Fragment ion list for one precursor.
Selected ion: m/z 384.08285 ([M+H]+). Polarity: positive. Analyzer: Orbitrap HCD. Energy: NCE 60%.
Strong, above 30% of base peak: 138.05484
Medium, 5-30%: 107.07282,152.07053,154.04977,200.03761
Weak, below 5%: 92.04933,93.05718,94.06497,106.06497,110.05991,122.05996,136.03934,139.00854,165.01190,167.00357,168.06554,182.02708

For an [M+H]+ ion, the uncharged species has mass 384.08285 - 1.0073 = 383.0756 Da.
Of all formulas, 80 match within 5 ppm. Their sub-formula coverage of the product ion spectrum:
C17H19FNO4PS -0.2 ppm, 100%
C16H15F2N3O4S +1.1 ppm, 100%
C11H13N9O5S -1.2 ppm, 100%
C13H16F3N3O5S -1.8 ppm, 100%
While C16H15F2N3O4S and C11H13N9O5S explain an equal share of the peaks, the assignment goes to C16H15F2N3O4S (+1.1 ppm, RDBE 10).
Subformula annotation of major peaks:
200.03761 C8H10NO3S+, loss of C8H6F2N2O
167.00357 C7H5NO2S+, loss of C9H11F2N2O2
152.07053 C8H10NO2+, loss of C8H6F2N2O2S
138.05484 C7H8NO2+, loss of C9H8F2N2O2S
136.03934 C7H6NO2+, loss of C9H10F2N2O2S
110.05991 C6H8NO+, loss of C10H8F2N2O3S
107.07282 C7H9N+, loss of C9H7F2N2O4S
Substructure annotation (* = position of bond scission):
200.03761 *[S+]([O-])Cc1nccc(OC)c1OC
152.07053 *Cc1nccc(OC)c1OC
138.05484 *c1nccc(OC)c1OC
136.03934 *c1nccc(OC)c1OC
Assigned: pantoprazole / C16H15F2N3O4S / COc1ccnc(C[S+]([O-])c2nc3ccc(OC(F)F)cc3[nH]2)c1OC
So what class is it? Sulfinylbenzimidazoles
